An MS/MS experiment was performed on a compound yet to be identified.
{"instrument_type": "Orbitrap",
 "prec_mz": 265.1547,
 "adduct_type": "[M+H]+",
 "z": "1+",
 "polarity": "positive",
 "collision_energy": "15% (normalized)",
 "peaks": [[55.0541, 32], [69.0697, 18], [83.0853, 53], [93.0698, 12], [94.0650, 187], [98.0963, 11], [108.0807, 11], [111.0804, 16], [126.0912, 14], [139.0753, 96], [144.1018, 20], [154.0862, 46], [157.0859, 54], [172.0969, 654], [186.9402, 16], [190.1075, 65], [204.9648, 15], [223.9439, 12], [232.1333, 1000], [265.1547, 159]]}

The [M+H]+ assignment implies a neutral mass of 265.1547 - 1.0073 = 264.1474 Da.
6 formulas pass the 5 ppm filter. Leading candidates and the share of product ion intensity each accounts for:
C14H20N2O3 +0.1 ppm, 95%
C12H22F2N2S +0.9 ppm, 44%
C11H21FN2O4 -4.2 ppm, 40%
Second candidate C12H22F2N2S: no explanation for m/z 232.1333. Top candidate C14H20N2O3: C14H18NO2+.
Assigned: C14H20N2O3; ppm error +0.1; rings + double bonds 6.
Annotated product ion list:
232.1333 C14H18NO2+, loss of H3NO
172.0969 C8H14NO3+, loss of C6H7N
157.0859 C8H13O3+, loss of C6H8N2
154.0862 C8H12NO2+, loss of C6H9NO
139.0753 C8H11O2+, loss of C6H10N2O
94.0650 C6H8N+, loss of C8H13NO3
83.0853 C6H11+, loss of C8H10N2O3
Product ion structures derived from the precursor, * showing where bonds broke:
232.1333 *C(=O)CCCCCCC(=O)Nc1ccccc1
172.0969 *C(=O)CCCCCCC(=O)NO
139.0753 *C(=O)CCCCCCC(*)=O
94.0650 *Nc1ccccc1
The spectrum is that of Vorinostat, C14H20N2O3, SMILES ONC(=O)CCCCCCC(=O)Nc1ccccc1.
To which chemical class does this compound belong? Benzenoids > Benzene and substituted derivatives
Reported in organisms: Humicola fuscoatra
